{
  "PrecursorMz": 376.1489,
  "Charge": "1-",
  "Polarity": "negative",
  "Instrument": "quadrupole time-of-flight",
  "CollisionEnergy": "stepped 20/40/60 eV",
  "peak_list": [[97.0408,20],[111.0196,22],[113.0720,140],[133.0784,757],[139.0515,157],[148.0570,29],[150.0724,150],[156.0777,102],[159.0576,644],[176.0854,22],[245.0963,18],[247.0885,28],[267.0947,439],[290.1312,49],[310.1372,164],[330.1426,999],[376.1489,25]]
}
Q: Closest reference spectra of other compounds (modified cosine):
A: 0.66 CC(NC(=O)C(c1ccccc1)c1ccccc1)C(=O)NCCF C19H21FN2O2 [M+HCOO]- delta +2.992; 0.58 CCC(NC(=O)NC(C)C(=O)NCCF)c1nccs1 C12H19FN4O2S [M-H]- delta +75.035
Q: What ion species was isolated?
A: [M+HCOO]-
Q: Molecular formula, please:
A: C15H20F3N3O2
Q: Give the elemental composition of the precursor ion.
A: C16H21F3N3O4-
Q: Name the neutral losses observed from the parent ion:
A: CH2O2 (formic acid from the adduct) to 330.1426
Q: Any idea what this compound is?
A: 2-({[2-(2,4-difluorophenyl)propyl]carbamoyl}amino)-N-(2-fluoroethyl)propanamide
Q: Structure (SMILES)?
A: C(=O)(NCCF)C(C)NC(=O)NCC(C)c1ccc(F)cc1F
